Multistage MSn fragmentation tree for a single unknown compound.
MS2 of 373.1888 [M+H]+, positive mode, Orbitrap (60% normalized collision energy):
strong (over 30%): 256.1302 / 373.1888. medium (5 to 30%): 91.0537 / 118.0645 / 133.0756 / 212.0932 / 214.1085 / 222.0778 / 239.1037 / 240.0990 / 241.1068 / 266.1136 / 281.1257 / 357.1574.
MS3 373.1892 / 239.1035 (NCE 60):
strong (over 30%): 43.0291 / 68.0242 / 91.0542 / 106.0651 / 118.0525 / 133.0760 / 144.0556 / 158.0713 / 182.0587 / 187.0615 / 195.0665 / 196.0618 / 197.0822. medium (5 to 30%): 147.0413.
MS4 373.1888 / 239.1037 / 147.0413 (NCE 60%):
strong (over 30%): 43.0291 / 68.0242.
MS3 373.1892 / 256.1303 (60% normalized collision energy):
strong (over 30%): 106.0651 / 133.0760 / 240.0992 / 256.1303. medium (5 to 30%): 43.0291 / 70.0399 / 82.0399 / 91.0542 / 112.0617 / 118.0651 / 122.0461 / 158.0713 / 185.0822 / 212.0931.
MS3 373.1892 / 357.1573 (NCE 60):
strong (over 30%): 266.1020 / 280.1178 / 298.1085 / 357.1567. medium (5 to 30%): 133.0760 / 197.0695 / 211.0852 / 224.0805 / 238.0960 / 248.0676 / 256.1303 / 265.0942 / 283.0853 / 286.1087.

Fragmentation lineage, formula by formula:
C20H21N8+, minus CH4 gives C19H17N8+
- Identify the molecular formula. C20H20N8
- Any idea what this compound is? GNF-Pf-285
- What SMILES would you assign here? Cc1ccc(Nc2nc3c(N)nnc(N)c3nc2Nc2ccc(C)cc2)cc1
